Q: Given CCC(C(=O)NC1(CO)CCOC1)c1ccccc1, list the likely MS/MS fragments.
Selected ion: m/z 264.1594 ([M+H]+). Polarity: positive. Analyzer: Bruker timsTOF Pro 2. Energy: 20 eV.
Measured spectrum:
mz,intensity
71.0498,2
83.0499,6
91.0548,41
100.0764,9
101.0605,7
118.0867,25
119.0860,88
164.1074,3
246.1495,20
264.1601,100
Ion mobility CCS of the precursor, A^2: 159.7
